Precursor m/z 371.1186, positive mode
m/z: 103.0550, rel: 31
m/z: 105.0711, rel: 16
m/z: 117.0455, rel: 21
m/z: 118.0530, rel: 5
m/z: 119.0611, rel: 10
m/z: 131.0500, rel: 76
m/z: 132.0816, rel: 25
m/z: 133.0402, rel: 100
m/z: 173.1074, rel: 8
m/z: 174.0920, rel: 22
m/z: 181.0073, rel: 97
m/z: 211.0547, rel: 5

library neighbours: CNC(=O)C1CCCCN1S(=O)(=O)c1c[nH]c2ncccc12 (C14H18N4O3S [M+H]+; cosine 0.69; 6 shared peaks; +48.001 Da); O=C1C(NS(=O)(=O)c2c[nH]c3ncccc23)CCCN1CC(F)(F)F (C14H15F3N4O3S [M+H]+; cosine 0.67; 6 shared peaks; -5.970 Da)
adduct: [M+H]+
candidate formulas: C13H21F3N4OS2 (+1.2 ppm), C18H18N4O3S (+3.7 ppm), C10H17F3N8O2S (-9.2 ppm); 123 CHNOPSFCl formulas within 10 ppm
formula: C18H18N4O3S
fragments: 181.0073 C7H5N2O2S+; 131.0500 C9H7O+; 103.0550 C8H7+
smiles: O=C1CC(c2ccccc2)N(S(=O)(=O)c2c[nH]c3ncccc23)CCN1
instrument: Bruker timsTOF Pro 2
collision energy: 40 eV
ccs: 183.5
